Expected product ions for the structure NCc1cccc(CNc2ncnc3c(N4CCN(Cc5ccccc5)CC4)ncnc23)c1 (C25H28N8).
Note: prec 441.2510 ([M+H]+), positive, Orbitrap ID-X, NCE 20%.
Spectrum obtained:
91.054, 3 | 120.081, 5 | 160.112, 10 | 161.107, 14 | 291.136, 5 | 308.163, 100 | 398.210, 2 | 441.252, 22
